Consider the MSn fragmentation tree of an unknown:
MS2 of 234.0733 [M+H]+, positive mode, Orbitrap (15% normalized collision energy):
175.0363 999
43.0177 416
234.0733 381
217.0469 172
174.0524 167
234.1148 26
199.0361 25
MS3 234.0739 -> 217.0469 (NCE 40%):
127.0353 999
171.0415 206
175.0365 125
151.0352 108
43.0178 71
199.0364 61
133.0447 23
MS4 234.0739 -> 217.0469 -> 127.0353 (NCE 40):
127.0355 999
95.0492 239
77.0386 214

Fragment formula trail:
C10H11F3NO2+ -(H3N)-> C10H8F3O2+ -(C3H3FO2)-> C7H5F2+
FORMULA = C10H10F3NO2
SMILES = NC(CC(=O)O)c1ccc(C(F)(F)F)cc1
